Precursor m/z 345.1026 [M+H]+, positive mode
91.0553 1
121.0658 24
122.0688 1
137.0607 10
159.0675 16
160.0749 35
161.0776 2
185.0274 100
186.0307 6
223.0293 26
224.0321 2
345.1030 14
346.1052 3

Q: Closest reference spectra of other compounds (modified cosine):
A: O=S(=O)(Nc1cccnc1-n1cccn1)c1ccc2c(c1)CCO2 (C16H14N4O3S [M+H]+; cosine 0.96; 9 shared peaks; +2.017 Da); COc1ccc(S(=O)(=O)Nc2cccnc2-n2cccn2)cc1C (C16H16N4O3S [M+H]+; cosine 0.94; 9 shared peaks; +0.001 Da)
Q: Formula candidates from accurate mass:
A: C11H19F3N4OS2 (+0.2 ppm), C11H11F3N8O2 (-1.1 ppm), C14H21N2O4PS (-1.9 ppm), C16H16N4O3S (+2.9 ppm), C11H22FN2O5PS (-5.2 ppm); 95 CHNOPSFCl formulas within 10 ppm
Q: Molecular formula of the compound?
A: C16H16N4O3S
Q: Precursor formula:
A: C16H17N4O3S+
Q: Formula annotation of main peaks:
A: 185.0274 C8H9O3S+; 159.0675 C8H7N4+; 121.0658 C8H9O+
Q: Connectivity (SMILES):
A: COc1ccc(S(=O)(=O)Nc2cccnc2-n2cccn2)c(C)c1
Q: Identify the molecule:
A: 4-methoxy-2-methyl-N-[2-(1H-pyrazol-1-yl)pyridin-3-yl]benzene-1-sulfonamide
Q: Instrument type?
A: Bruker timsTOF Pro 2
Q: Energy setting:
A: 20 eV
Q: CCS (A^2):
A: 172.2
